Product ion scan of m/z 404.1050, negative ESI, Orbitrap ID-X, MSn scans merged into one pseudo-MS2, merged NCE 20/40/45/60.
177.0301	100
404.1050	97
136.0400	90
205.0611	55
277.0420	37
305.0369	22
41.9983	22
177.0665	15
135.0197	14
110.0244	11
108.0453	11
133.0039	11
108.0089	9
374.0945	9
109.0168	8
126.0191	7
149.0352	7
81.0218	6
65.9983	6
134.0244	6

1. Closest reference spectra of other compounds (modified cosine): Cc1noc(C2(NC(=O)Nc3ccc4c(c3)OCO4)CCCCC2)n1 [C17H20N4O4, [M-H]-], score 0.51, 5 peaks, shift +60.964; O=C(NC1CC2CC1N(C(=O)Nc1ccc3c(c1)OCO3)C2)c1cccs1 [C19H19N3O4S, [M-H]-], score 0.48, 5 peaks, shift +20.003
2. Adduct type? [M-H]-
3. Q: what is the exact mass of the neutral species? 405.1136
4. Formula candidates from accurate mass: C12H14F3N9O4 (+0.5 ppm), C22H22ClF2NS (-1.7 ppm), C11H21F2N5O7S (-1.7 ppm), C17H19F4N3O2S (-2.8 ppm), C19H17F2N3O5 (-3.3 ppm); 89 CHNOPSFCl formulas within 5 ppm
5. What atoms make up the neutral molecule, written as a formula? C19H17F2N3O5
6. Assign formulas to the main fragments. 205.0611 C10H9N2O3-; 177.0665 C9H9N2O2-; 177.0301 C8H5N2O3-; 136.0400 C7H6NO2-; 135.0197 C6H3N2O2-; 110.0244 C5H4NO2-; 108.0453 C6H6NO-; 41.9983 CNO-
7. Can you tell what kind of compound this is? Organoheterocyclic compounds > Pyridines and derivatives > Pyridinecarboxylic acids and derivatives
8. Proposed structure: CC1COC2Cn3cc(C(=O)NCc4ccc(F)cc4F)c(=O)c(O)c3C(=O)N12
9. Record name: Cabotegravir
